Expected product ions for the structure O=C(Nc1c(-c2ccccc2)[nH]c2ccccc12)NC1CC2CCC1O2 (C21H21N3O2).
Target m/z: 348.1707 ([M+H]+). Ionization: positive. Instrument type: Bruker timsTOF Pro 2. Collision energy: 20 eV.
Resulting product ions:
114.092;1.00
348.171;0.70
209.108;0.24
97.066;0.07
96.082;0.04
235.088;0.03
79.055;0.03
252.113;0.02
